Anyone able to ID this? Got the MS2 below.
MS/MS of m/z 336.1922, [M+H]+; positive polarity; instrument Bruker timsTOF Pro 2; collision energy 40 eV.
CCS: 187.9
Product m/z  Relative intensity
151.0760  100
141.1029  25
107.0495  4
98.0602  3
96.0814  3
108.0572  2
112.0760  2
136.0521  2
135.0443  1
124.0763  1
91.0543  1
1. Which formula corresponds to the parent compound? C17H25N3O4
2. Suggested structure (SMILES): COc1ccc(CNC(=O)CN2CCC(C(N)=O)CC2)cc1OC
